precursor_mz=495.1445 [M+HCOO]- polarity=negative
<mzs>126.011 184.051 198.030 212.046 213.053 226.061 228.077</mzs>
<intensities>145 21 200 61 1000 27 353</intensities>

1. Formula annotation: C24H23ClN4O3
2. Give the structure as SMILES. COc1cc2ncc(C#N)c(N3CCC(C(=O)Nc4cccc(Cl)c4)CC3)c2cc1OC
3. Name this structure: N-(3-CHLOROPHENYL)-1-(3-CYANO-6,7-DIMETHOXYQUINOLIN-4-YL)PIPERIDINE-4-CARBOXAMIDE
4. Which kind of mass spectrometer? Orbitrap ID-X
5. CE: 60% (normalized)
